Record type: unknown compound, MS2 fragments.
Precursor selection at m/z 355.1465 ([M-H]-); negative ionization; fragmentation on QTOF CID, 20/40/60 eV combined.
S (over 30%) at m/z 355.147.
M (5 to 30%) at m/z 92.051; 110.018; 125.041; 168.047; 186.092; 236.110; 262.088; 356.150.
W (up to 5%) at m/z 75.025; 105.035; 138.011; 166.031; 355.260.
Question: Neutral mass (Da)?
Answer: 356.1536
Question: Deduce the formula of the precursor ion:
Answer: C20H20FN2O3-
Question: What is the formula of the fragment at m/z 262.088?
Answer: C14H13FNO3-
Question: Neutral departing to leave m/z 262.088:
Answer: C6H7N
Question: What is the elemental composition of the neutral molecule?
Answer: C20H21FN2O3
Question: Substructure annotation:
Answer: amide, methoxy, benzene ring, piperidine, aryl fluoride
Question: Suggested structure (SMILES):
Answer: COc1ccc(C(=O)N2CCCC(C(=O)Nc3ccccc3)C2)cc1F
